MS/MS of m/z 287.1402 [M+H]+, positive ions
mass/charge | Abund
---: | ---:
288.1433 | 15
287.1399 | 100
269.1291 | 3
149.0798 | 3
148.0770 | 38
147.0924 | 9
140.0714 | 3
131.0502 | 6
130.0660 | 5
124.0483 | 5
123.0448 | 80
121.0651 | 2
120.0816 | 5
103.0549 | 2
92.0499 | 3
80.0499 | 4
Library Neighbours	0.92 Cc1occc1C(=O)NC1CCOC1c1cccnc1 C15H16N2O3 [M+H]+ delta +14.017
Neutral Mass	286.1317
Candidate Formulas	C16H18N2O3 (+4.1 ppm), C14H20F2N2S (+4.9 ppm), C11H19ClN6O (+7.1 ppm); 31 CHNOPSFCl formulas within 10 ppm
Formula	C16H18N2O3
Fragments	148.0770 C9H10NO+; 147.0924 C9H11N2+; 123.0448 C7H7O2+
Smiles	CCc1ccc(C(=O)NC2CCOC2c2cccnc2)o1
Name	5-ethyl-N-[(2R,3S)-2-(pyridin-3-yl)oxolan-3-yl]furan-2-carboxamide
Instrument	Bruker timsTOF Pro 2
Collision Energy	20/40/60 eV combined
